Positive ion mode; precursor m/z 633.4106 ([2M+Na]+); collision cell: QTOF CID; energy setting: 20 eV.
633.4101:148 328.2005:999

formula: C17H27N3O2
fragments: 328.2005 C17H27N3NaO2+
